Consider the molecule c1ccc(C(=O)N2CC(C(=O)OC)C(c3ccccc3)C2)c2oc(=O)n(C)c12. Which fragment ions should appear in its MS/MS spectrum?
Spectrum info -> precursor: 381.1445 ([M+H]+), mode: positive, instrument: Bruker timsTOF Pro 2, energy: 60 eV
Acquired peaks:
- 92.050, 105 = C6H6N+
- 93.034, 46 = C6H5O+
- 120.045, 999 = C7H6NO+
- 148.040, 195 = C8H6NO2+
- 161.012, 31 = C8H3NO3+
- 176.035, 698 = C9H6NO3+
